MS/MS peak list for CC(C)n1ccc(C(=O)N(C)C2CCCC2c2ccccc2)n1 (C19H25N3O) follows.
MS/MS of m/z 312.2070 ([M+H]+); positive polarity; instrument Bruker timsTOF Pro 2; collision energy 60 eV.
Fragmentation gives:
mass/charge: 91.054, 95.024, 137.071
Intensity: 61, 100, 8
CCS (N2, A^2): 174.6
